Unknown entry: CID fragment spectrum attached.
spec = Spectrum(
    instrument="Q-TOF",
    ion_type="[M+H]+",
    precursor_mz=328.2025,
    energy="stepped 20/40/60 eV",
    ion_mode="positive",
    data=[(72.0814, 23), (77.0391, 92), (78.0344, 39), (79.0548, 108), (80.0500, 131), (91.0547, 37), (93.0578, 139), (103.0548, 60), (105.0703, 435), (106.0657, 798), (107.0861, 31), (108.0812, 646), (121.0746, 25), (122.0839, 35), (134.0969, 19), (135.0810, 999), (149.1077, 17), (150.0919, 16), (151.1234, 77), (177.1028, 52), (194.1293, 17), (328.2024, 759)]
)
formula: C19H25N3O2
smiles: c1ccc(C(C)N(CC)C(=O)NCc2ccc(C)cc2OC)cn1
